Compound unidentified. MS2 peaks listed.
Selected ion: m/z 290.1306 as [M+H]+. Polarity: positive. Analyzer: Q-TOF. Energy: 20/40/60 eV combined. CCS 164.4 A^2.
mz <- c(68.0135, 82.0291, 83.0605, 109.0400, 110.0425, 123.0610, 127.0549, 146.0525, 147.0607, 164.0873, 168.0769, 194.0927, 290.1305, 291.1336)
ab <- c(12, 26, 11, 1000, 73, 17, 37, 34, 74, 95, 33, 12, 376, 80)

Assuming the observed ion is [M+H]+, M is 290.1306 - 1.0073 = 289.1233 Da.
formula_candidates=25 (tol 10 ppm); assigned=C15H16FN3O2; error=+2.3 ppm; rdbe=9
Formulas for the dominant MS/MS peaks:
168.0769 C7H10N3O2+, loss of C8H7F
164.0873 C10H11FN+, loss of C5H6N2O2
147.0607 C10H8F+, loss of C5H9N3O2
146.0525 C10H7F+, loss of C5H10N3O2
109.0400 C5H5N2O+, loss of C10H12FNO
Hit: 5-(4-fluorophenyl)-1-(5-methyl-1H-pyrazole-4-carbonyl)pyrrolidin-3-ol, C15H16FN3O2, Cc1[nH]ncc1C(=O)N1CC(O)CC1c1ccc(F)cc1
